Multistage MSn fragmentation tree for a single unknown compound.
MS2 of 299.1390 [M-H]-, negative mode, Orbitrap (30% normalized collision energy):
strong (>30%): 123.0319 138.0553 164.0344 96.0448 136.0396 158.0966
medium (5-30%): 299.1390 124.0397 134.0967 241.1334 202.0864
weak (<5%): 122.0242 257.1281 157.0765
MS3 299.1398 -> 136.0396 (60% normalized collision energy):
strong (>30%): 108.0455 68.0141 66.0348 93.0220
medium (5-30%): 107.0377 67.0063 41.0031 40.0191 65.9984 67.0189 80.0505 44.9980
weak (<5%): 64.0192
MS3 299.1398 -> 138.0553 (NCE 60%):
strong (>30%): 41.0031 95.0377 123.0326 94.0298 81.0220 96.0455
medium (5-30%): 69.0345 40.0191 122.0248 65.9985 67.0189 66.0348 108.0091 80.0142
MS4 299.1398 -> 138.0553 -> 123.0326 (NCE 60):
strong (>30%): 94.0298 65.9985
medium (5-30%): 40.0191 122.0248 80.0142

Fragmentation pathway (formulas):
C17H19N2O3- -(C10H13NO)-> C7H6NO2-
C17H19N2O3- -(C10H11NO)-> C7H8NO2- -(CH3)-> C6H5NO2-
Based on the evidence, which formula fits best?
C17H20N2O3
Structure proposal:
Cc1[nH]ccc(=O)c1OCC(=O)Nc1ccc(C(C)C)cc1
